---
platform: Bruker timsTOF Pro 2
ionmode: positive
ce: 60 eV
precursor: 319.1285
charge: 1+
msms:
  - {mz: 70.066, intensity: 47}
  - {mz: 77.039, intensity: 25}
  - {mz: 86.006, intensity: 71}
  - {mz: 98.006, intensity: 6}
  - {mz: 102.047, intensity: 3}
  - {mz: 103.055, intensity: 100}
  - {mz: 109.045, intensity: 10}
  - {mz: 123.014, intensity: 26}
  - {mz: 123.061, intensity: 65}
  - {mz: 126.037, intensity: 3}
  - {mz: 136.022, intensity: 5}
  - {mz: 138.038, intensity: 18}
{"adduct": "[M+H]+", "neutral_mass": "318.1202", "formula": "C17H19FN2OS", "rdbe": "9", "groups": "amide, benzene ring, pyrrolidine, thiazole, aryl fluoride", "smiles": "CC(CC(=O)N1CCCC1c1nccs1)c1ccc(F)cc1"}
